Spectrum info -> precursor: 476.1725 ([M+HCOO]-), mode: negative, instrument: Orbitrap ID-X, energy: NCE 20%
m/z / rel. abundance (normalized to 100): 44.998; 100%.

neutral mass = 431.1745
formula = C19H22F5N5O
smiles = CN(CC1CCN(C(=O)c2cn(C)nc2C(F)F)CC1)c1cc(C(F)(F)F)ccn1
